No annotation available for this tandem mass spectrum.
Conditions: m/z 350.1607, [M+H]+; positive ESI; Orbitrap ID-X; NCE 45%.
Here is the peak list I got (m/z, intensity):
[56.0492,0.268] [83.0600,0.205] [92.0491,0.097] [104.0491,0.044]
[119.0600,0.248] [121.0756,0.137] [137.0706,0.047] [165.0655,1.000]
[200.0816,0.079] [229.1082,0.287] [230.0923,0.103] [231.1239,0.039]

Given [M+H]+, one obtains M = 350.1607 - 1.0073 = 349.1534 Da.
Taking C19H19N5O2 from the 27 candidates at 5 ppm (-1.3 ppm error, RDBE 13).
My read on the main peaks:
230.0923 C12H12N3O2+, loss of C7H8N2
200.0816 C11H10N3O+, loss of C8H10N2O
121.0756 C7H9N2+, loss of C12H11N3O2
119.0600 C7H7N2+, loss of C12H13N3O2
83.0600 C4H7N2+, loss of C15H13N3O2
Likely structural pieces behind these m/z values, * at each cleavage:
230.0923 *C(=O)Nc1c(C)n(C)n(-c2ccccc2)c1=O
200.0816 *Nc1c(C)n(C)n(-c2ccccc2)c1=O
121.0756 *c1cc2c(nn1)CCC2
119.0600 *c1cc2c(nn1)CCC2
Hence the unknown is Cc1c(NC(=O)c2cc3c(nn2)CCC3)c(=O)n(-c2ccccc2)n1C, corresponding to C19H19N5O2.
